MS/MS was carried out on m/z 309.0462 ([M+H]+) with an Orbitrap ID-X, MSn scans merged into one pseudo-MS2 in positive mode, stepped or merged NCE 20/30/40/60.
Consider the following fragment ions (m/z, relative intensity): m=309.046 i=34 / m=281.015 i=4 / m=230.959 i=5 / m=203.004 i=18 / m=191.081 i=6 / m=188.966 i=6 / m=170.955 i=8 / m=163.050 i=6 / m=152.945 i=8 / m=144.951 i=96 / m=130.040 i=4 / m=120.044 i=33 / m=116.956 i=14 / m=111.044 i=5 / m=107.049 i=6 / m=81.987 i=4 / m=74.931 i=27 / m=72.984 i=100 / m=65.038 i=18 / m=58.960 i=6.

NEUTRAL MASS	308.0386
PRECURSOR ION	C14H14ClN2O2S+
FRAGMENTS	191.081 C10H11N2O2+, 163.050 C8H7N2O2+, 144.951 C5H2ClOS+, 120.044 C7H6NO+, 116.956 C4H2ClS+, 107.049 C7H7O+, 81.987 C4H2S+, 65.038 C5H5+
FORMULA	C14H13ClN2O2S
RDBE	9
GROUPS	amide, benzene ring, thiophene, aryl chloride
SMILES	CCOc1ccccc1C=NNC(=O)c1ccc(Cl)s1
